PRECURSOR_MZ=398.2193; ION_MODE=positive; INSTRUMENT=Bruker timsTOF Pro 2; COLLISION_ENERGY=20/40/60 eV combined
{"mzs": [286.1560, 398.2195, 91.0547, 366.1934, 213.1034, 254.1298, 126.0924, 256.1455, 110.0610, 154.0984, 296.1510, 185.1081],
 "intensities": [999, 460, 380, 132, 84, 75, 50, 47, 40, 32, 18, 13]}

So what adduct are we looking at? [M+H]+
Monoisotopic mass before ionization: 397.2114
Which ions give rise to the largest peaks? 366.1934 C20H24N5O2+, 286.1560 C16H20N3O2+, 91.0547 C7H7+
Neutral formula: C21H27N5O3
Degree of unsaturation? 11
Structure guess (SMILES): CCCc1nc(CN2CCC(OC)(c3nc(Cc4ccccc4)no3)CC2)no1
